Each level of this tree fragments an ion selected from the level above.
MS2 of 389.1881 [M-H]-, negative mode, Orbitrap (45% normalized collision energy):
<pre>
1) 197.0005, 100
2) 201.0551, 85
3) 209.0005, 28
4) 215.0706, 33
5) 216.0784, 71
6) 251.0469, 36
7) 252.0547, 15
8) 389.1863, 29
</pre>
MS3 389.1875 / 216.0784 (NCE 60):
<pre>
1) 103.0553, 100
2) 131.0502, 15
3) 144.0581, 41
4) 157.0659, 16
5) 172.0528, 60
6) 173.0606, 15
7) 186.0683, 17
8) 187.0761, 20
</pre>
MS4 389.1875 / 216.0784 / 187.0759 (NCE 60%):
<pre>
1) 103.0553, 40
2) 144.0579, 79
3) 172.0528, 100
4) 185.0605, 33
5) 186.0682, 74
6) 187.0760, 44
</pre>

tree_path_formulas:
C23H30ClO3-, minus C10H18Cl gives C13H12O3-, minus CHO gives C12H11O2-
FORMULA: C23H31ClO3
CLASS: Lipids and lipid-like molecules > Prenol lipids > Sesquiterpenoids
SMILES: CC(C)=CCCC(C)=CCCC(C)=CCc1c(O)c(Cl)c(C)c(C=O)c1O
NAME: Ilicicolin A
